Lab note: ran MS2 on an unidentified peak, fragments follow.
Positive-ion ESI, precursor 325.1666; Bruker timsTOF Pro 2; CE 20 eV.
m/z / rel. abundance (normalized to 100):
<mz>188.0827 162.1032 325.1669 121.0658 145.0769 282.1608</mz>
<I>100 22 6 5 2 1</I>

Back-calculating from [M+H]+, 325.1666 - 1.0073 yields a neutral mass of 324.1593 Da.
Formula: C18H20N4O2, +2.2 ppm, RDBE 11 (one of 34 candidates at 10 ppm).
Identify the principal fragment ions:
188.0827 C10H10N3O+, loss of C8H11NO
162.1032 C9H12N3+, loss of C9H9NO2
121.0658 C8H9O+, loss of C10H12N4O; methoxybenzyl
Explained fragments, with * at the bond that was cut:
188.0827 *C(=O)NCCc1cn2ccccc2n1
162.1032 *NCCc1cn2ccccc2n1
121.0658 *Cc1ccc(OC)cc1
Confirmed: COc1ccc(CNC(=O)NCCc2cn3ccccc3n2)cc1 (C18H20N4O2).
